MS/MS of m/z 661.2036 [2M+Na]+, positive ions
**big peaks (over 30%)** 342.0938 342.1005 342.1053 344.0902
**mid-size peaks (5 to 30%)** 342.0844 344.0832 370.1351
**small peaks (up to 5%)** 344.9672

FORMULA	C16H18ClN3O2
INSTRUMENT	Bruker timsTOF Pro 2
COLLISION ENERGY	20 eV
CCS	242.4
